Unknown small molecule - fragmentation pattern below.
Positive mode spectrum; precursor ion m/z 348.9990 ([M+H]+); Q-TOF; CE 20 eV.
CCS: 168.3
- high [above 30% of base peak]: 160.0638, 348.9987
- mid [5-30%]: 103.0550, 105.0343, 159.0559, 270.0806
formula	C15H10BrFN2O2
smiles	Fc1ccc(OCc2nnc(-c3ccccc3)o2)c(Br)c1
